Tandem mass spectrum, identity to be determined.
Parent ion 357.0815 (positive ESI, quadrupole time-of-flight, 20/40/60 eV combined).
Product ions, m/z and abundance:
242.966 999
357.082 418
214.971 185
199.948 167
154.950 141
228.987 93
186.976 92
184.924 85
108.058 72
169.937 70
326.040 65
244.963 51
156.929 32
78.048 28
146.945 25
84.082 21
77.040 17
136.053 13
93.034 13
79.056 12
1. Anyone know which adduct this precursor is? [M+H]+
2. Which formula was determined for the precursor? C15H22BrN2O3+
3. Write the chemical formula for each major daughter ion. 242.966 C9H8BrO3+, 214.971 C8H8BrO2+, 199.948 C7H5BrO2+
4. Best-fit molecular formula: C15H21BrN2O3
5. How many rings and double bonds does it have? 6
6. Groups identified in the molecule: amide, methoxy, secondary amine, benzene ring, piperidine, aryl bromide
7. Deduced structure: CNC1CCN(C(=O)c2cc(OC)c(Br)c(OC)c2)CC1
